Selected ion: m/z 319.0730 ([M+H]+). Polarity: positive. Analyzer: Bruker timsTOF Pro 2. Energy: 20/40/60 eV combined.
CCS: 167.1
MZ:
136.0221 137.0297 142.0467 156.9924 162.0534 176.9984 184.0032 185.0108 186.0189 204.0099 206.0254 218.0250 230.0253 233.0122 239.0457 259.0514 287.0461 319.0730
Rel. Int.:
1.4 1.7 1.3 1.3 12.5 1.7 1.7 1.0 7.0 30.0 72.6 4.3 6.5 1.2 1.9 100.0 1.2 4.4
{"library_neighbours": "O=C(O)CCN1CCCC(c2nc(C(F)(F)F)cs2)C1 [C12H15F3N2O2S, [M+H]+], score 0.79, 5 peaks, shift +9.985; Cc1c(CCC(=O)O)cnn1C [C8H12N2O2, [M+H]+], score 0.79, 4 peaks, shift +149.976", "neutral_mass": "318.0650", "formula": "C13H13F3N2O2S", "fragments": "259.0514 C11H10F3N2S+, 206.0254 C8H7F3NS+, 204.0099 C8H5F3NS+, 186.0189 C8H6F2NS+, 162.0534 C7H7F3N+", "rdbe": "7", "name": "N-{2-[(2-cyanoethyl)sulfanyl]-5-(trifluoromethyl)phenyl}-2-methoxyacetamide", "smiles": "COCC(=O)Nc1cc(C(F)(F)F)ccc1SCCC#N"}
